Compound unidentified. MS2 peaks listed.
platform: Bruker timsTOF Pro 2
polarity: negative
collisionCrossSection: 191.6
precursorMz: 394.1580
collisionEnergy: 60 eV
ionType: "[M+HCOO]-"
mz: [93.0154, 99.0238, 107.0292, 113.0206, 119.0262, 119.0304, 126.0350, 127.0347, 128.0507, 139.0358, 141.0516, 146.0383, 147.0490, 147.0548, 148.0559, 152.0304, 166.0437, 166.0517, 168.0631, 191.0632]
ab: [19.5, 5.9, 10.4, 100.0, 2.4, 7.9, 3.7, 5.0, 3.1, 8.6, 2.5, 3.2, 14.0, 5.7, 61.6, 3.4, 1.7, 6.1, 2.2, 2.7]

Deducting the [M+HCOO]- adduct from the precursor gives 394.1580 - 44.9982 = 349.1598 Da.
Within 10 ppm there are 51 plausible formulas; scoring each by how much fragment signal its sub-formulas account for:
C18H21F2N3O2 -1.1 ppm, 100%
C11H21F2N9S -3.1 ppm, 99%
C14H17F2N9 +6.6 ppm, 100%
C18H24FN3OS -7.5 ppm, 100%
No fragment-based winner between C18H21F2N3O2 and C14H17F2N9; C18H21F2N3O2 is assigned (-1.1 ppm, RDBE 9).
Going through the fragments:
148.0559 C9H7FN-, loss of C10H15FN2O4
147.0548 C8H7N2O-, loss of C11H15F2NO3
147.0490 C9H6FN-, loss of C10H16FN2O4
139.0358 C8H5F2-, loss of C11H17N3O4
127.0347 C7H5F2-, loss of C12H17N3O4
119.0304 C8H4F-, loss of C11H18FN3O4
113.0206 C6H3F2-, loss of C13H19N3O4
107.0292 C7H4F-, loss of C12H18FN3O4
99.0238 C8H3-, loss of C11H19F2N3O4
Substructure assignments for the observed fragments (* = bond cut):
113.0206 *c1c(F)ccc(F)c1*
Correct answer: Cc1noc(C)c1CC(C)NC(=O)N1CCc2c(F)ccc(F)c2C1 with formula C18H21F2N3O2
Stereochemistry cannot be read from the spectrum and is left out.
